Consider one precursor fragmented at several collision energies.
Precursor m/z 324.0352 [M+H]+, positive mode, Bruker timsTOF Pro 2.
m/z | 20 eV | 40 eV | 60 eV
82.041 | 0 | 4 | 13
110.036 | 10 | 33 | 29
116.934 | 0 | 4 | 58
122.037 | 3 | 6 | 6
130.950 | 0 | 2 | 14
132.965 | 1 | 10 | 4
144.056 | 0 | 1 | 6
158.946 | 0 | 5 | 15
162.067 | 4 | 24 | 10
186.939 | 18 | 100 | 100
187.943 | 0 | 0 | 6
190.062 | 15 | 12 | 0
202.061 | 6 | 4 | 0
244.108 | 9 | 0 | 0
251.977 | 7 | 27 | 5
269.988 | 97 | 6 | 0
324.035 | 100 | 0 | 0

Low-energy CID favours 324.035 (C13H15BrN3O2+), whereas high-energy CID favours 186.939 (C6H4BrO2+).
Which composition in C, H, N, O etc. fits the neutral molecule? C13H14BrN3O2. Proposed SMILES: Cc1oc(Br)cc1C(=O)Nc1ccnn1C1CCC1.
